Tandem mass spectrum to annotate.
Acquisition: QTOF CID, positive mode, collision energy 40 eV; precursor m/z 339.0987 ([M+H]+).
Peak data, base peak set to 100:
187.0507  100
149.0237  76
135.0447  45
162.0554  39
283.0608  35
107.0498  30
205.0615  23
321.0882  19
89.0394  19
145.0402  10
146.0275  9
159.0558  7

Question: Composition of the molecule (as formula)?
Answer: C18H14N2O5
Question: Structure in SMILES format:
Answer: Cc1nnc(-c2ccc(C(=O)OCc3ccc(C(=O)O)cc3)cc2)o1
